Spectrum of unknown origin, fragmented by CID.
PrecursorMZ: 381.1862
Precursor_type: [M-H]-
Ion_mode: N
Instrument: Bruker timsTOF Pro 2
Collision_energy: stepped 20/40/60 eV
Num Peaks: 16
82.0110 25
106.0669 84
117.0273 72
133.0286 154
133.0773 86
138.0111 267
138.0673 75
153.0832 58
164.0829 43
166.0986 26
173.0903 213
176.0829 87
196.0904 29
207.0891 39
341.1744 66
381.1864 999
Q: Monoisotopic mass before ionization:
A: 382.1929
Q: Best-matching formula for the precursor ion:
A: C17H23F2N6O2-
Q: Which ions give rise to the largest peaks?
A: 176.0829 C9H10N3O-; 173.0903 C8H11F2N2-; 138.0673 C6H8N3O-; 138.0111 C5HFN3O-; 133.0773 C8H9N2-
Q: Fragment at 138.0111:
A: C5HFN3O-
Q: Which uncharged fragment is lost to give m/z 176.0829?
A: C8H13F2N3O
Q: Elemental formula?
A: C17H24F2N6O2
Q: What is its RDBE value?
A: 8
Q: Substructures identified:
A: amide, methoxy, pyrazole
Q: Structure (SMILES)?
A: COCc1nc2n(n1)CC(NC(=O)c1cnn(CC(C)C)c1C(F)F)CC2
